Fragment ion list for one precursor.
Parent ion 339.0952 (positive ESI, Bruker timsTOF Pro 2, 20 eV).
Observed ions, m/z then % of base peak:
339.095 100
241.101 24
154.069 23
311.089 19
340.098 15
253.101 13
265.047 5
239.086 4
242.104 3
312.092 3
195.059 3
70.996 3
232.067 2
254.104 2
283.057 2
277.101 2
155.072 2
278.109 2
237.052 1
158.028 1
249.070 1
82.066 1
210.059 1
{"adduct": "[M+H]+", "formula": "C14H18N4O2S2", "rdbe": "8", "name": "ethyl 2-{1-[(1,2,3-thiadiazol-4-yl)methyl]piperidin-4-yl}-1,3-thiazole-4-carboxylate", "smiles": "CCOC(=O)c1csc(C2CCN(Cc3csnn3)CC2)n1"}
